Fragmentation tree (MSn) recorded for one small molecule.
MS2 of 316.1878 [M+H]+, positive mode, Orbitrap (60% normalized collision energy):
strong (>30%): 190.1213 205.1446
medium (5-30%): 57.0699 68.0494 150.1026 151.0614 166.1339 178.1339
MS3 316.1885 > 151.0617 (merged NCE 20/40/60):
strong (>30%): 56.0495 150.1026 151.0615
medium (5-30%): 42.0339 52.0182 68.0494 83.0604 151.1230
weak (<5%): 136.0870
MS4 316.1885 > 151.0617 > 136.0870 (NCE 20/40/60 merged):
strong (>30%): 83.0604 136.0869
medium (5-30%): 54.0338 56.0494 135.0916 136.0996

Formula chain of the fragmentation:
C15H22N7O+ -(C9H15N3)-> C6H7N4O+
Composition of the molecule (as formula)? C15H21N7O. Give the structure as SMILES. CN(Cc1nnc2n1CCNC2=O)c1ccnc(C(C)(C)C)n1.
